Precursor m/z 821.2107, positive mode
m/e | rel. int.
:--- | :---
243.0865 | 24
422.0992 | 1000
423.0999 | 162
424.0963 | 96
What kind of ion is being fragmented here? [2M+Na]+. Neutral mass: 399.1098. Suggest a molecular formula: C19H18ClN5O3. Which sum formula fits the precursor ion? C38H36Cl2N10NaO6+. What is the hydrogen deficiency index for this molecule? 13. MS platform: Bruker timsTOF Pro 2. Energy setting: 40 eV. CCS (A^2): 274.5.
